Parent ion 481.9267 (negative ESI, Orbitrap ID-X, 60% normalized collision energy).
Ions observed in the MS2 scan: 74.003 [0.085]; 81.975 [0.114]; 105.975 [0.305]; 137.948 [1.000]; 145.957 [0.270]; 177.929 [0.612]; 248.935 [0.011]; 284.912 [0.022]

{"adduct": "[M-H]-", "neutral_mass": "482.9340", "formula": "C18H11Cl2N3O3S3", "fragments": "177.929 C5H2Cl2NS-; 137.948 C5NS2-; 105.975 C5NS-", "smiles": "CS(=O)(=O)c1ccc(NC(=O)c2cc(C#N)c(Sc3c(Cl)cncc3Cl)s2)cc1"}
